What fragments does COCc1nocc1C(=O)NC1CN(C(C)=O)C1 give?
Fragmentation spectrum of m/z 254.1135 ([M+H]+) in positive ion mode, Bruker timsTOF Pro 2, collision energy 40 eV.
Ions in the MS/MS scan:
<pre>
81.0451 <15> C4H5N2+
82.0289 <100> C4H4NO+
93.9924 <19> C4NO2+
109.0399 <14> C5H5N2O+
110.0241 <72> C5H4NO2+
111.0077 <6> C5H3O3+
135.0557 <15> C7H7N2O+
149.0353 <8> C7H5N2O2+
152.0824 <15> C7H10N3O+
165.0664 <8> C8H9N2O2+
166.0617 <7> C7H8N3O2+
182.0929 <10> C8H12N3O2+
</pre>
CCS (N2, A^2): 150.8
